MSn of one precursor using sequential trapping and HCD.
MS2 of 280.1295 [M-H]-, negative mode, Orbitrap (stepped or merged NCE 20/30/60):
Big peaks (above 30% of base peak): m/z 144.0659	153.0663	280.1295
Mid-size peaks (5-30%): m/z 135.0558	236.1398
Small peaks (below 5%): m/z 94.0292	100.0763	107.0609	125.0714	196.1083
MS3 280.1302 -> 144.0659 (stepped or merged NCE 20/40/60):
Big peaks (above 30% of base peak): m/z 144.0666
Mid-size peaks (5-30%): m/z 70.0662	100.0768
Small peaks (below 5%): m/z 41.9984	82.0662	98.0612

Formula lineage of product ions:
C13H18N3O4- -(C7H8N2O)-> C6H10NO3-
FORMULA: C13H19N3O4
NAME: 2-{4-[2-(3,5-dimethyl-1H-pyrazol-4-yl)acetyl]morpholin-2-yl}acetic acid
SMILES: Cc1n[nH]c(C)c1CC(=O)N1CCOC(CC(=O)O)C1
